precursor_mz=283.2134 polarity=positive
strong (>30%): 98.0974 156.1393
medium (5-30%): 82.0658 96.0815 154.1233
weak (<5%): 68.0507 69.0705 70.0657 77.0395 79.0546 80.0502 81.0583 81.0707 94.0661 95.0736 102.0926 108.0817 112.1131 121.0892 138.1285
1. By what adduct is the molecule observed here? [M+H]+
2. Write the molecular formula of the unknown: C14H26N4O2
3. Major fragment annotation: 156.1393 C9H18NO+; 98.0974 C6H12N+; 96.0815 C6H10N+
4. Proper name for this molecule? 1-[4-({methyl[(5-methyl-1,2,4-oxadiazol-3-yl)methyl]amino}methyl)piperidin-1-yl]propan-2-ol
5. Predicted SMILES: Cc1nc(CN(C)CC2CCN(CC(C)O)CC2)no1
6. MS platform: Bruker timsTOF Pro 2
7. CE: 60 eV
8. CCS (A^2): 161.7
